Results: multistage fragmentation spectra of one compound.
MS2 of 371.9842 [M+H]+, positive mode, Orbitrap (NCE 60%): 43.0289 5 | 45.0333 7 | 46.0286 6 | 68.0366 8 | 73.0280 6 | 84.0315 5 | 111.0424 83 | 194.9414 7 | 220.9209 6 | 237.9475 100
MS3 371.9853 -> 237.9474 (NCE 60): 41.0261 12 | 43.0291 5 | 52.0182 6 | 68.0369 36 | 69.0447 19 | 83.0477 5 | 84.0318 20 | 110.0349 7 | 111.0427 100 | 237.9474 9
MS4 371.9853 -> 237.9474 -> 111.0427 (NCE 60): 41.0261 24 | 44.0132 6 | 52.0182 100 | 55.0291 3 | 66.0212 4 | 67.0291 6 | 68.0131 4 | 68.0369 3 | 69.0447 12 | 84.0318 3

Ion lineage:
C9H12FIN3O4+ -(C5H7FO3)-> C4H5IN3O+ -(I)-> C4H5N3O+
State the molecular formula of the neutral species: C9H11FIN3O4
What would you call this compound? Fiacitabine
Inferred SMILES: Nc1nc(=O)n(C2OC(CO)C(O)C2F)cc1I
